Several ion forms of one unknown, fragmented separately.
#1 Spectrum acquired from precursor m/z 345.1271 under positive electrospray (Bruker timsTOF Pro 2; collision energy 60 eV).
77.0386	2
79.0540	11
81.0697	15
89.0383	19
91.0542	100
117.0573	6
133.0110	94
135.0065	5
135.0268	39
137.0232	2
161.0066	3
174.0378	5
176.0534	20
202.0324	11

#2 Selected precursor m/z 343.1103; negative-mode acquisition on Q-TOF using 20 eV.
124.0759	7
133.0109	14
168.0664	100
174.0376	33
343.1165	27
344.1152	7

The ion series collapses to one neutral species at 344.1198 from 345.1271 as [M+H]+; 344.1176 from 343.1103 as [M-H]-.
{"formula": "C18H20N2O3S", "fragments": "from the [M-H]- precursor, 174.0376 C10H8NS-; 168.0664 C8H10NO3-; 124.0759 C7H10NO-", "smiles": "Cc1nc(-c2ccccc2)c(C(=O)NC2CCC(C(=O)O)CC2)s1"}
